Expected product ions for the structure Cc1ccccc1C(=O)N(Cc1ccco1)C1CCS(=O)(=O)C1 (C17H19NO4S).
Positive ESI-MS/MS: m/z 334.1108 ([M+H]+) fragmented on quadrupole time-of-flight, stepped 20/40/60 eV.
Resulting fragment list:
81.0345;100 [C5H5O+]  91.0553;12 [C7H7+]  119.0498;29 [C8H7O+]
CCS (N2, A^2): 171.9
